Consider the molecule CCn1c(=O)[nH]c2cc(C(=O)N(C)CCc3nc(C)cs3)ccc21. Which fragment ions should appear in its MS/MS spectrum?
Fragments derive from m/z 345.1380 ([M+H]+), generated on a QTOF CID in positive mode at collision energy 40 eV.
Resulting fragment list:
-----
{126.038, 19} (C6H8NS+)
{133.040, 6} (C7H5N2O+)
{161.035, 21} (C8H5N2O2+)
{161.072, 15} (C9H9N2O+)
{163.087, 3} (C9H11N2O+)
{189.067, 100} (C10H9N2O2+)
-----
Collision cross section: 187.1
